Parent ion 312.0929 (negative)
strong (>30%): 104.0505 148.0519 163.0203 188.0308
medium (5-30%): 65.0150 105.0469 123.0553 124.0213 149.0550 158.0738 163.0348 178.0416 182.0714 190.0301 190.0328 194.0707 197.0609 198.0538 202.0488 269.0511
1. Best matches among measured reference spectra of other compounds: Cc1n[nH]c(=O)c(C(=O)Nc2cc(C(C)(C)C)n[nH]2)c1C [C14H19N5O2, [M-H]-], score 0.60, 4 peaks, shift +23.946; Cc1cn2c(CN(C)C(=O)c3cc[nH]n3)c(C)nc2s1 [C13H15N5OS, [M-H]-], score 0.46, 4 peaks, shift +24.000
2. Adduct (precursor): [M-H]-
3. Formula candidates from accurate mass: C11H18ClF2N3O3 (-1.0 ppm), C15H15N5OS (+1.4 ppm), C10H21FN3O3PS (-7.5 ppm), C11H18ClF6N (-9.6 ppm); 45 CHNOPSFCl formulas within 10 ppm
4. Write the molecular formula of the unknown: C15H15N5OS
5. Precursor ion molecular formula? C15H14N5OS-
6. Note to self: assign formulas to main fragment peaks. 269.0511 C13H9N4OS-; 188.0308 C9H6N3S-; 163.0348 C8H7N2S-; 148.0519 C7H6N3O-; 123.0553 C6H7N2O-
7. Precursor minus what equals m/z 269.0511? C2H5N
8. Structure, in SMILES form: Cc1nc2c(c(=O)[nH]1)CN(c1ncnc3sc(C)c(C)c13)C2
9. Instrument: Bruker timsTOF Pro 2
10. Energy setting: 60 eV
11. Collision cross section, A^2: 178.0
